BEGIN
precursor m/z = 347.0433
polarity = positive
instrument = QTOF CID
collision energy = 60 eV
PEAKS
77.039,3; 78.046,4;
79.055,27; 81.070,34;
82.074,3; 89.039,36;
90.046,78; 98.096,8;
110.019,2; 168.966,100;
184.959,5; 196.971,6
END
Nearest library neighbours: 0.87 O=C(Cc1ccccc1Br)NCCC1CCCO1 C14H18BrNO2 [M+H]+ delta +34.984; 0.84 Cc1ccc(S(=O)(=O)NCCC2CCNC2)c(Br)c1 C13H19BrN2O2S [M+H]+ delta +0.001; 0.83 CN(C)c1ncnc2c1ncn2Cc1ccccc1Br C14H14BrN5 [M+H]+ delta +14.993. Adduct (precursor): [M+H]+. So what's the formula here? C13H19BrN2O2S. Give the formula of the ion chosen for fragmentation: C13H20BrN2O2S+. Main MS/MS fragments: 168.966 C7H6Br+, 90.046 C7H6+, 89.039 C7H5+. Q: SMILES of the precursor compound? Cc1ccc(S(=O)(=O)NC2CCCCC2N)c(Br)c1.
